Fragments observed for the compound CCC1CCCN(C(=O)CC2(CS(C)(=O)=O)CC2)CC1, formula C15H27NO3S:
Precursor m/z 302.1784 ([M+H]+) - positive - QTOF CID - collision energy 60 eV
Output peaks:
- > 30 %: 84.081 [C5H10N+] / 98.097 [C6H12N+] / 112.112 [C7H14N+] / 128.144 [C8H18N+]
- 5–30 %: 69.070 [C5H9+] / 77.038 [C6H5+] / 81.001 [CH5O2S+] / 83.049 [C5H7O+] / 83.073 [C5H9N+] / 83.087 [C6H11+] / 96.081 [C6H10N+] / 97.065 [C6H9O+] / 98.060 [C5H8NO+] / 109.102 [C8H13+] / 112.076 [C6H10NO+] / 126.128 [C8H16N+]
CCS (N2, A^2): 169.6
